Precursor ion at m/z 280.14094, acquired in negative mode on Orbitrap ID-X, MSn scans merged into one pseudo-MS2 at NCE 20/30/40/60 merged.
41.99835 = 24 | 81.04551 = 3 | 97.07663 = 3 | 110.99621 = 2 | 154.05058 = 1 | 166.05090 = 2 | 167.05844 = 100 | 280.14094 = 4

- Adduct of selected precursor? [M-H]-
- Formulas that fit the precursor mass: C12H27NO2S2 (-0.4 ppm), C10H21F2N5S (-1.3 ppm), C12H19N5O3 (-2.0 ppm), C12H22ClF2N3 (+4.2 ppm); 6 CHNOPSFCl formulas within 5 ppm
- Which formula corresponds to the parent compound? C12H19N5O3
- Count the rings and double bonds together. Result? 6
- Annotated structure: CC(C)(C)n1nnc(C(=O)N2CCCCC2C(=O)O)n1
